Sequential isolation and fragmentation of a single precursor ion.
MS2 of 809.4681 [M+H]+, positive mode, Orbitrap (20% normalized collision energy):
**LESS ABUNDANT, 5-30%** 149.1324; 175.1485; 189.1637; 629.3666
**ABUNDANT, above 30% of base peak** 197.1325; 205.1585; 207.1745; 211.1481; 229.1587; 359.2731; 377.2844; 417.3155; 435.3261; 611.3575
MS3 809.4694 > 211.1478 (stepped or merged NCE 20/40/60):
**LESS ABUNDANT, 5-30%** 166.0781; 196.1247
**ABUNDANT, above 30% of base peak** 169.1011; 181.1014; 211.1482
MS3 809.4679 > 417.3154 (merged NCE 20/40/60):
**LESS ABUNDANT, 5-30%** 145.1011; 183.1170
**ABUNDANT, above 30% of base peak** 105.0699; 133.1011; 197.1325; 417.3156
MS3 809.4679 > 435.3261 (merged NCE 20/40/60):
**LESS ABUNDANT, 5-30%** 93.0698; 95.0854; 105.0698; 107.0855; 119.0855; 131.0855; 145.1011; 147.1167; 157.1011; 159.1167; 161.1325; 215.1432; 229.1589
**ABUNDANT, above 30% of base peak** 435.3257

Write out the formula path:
C43H69O14+ -(C27H50O14)-> C16H19+
C43H69O14+ -(C13H26O12)-> C30H43O2+
- Anyone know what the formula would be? C43H68O14
- Name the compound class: Lipids and lipid-like molecules > Prenol lipids > Terpene glycosides
- Compound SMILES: O(CC12C(O)CC3(C)C(=CCC4C5(C)CCC(OC6OC(C(=O)O)C(O)C(O)C6O)C(C)(CO)C5CCC43C)C1CC(C)(C)C(OC(=O)C(C)CC)C2O)C(C)=O
- Which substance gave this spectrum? Gymnemic acid II
